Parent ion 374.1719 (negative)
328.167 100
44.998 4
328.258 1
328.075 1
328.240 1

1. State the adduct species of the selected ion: [M+HCOO]-
2. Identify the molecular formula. C18H23N3O3
3. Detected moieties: amide, methoxy, benzene ring, pyrazole
4. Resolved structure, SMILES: c1(C(C)C)cc(C(=O)NC2CCc3cc(OC)c(OC)cc32)n[nH]1
5. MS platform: Orbitrap ID-X
6. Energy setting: NCE 15%
